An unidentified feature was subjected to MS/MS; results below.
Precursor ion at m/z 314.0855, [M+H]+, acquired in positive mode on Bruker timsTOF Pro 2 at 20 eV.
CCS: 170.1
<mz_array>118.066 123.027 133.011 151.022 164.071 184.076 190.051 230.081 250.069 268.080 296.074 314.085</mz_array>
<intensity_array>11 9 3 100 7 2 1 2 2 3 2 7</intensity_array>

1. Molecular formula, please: C17H15NO3S
2. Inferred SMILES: O=C(O)C1CN(C(=O)C2CC2c2ccsc2)c2ccccc21
